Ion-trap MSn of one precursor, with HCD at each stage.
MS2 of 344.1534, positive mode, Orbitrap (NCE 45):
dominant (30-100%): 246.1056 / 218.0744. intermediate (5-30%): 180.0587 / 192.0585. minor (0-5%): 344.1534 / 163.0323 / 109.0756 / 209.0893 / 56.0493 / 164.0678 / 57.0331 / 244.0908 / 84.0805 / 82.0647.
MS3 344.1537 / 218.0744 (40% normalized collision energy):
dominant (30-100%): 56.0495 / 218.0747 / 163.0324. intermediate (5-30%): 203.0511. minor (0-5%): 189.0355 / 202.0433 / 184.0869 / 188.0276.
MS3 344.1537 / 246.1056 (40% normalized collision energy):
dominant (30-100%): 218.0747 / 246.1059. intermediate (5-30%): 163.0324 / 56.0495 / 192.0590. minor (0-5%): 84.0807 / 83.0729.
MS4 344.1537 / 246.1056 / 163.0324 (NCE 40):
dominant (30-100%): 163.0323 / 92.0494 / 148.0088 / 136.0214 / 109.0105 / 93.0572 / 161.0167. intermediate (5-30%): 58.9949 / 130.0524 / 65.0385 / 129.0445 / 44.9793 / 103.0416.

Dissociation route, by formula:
C17H22N5OS+, minus C6H10N2O gives C11H12N3S+
C17H22N5OS+, minus C4H6N2O gives C13H16N3S+, minus C5H9N gives C8H7N2S+
{"adduct": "[M+H]+", "formula": "C17H21N5OS", "smiles": "CCc1nc(C2CCCCN2c2ncnc3sc(C)c(C)c23)no1"}
